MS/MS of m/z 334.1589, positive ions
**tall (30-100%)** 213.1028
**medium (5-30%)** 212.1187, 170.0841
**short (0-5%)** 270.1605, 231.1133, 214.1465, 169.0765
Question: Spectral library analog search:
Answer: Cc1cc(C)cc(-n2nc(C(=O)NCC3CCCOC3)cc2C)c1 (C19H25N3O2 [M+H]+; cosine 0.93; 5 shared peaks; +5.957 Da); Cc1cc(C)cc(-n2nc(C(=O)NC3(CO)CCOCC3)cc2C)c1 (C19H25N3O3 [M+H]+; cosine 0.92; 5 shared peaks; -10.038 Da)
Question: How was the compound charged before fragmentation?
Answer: [M+H]+
Question: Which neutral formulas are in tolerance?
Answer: C12H26F2NO5P (-0.1 ppm), C17H23N3O2S (+1.6 ppm), C14H24FN3O3S (-1.9 ppm), C13H23N3O7 (-5.9 ppm); 45 CHNOPSFCl formulas within 10 ppm
Question: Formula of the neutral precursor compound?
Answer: C17H23N3O2S
Question: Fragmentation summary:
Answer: 213.1028 C13H13N2O+, 212.1187 C13H14N3+, 170.0841 C11H10N2+
Question: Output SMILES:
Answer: Cc1cc(C)cc(-n2nc(C(=O)NCC(C)S(C)=O)cc2C)c1
Question: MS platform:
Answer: Bruker timsTOF Pro 2
Question: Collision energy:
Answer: 40 eV
Question: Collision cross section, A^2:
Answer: 187.8
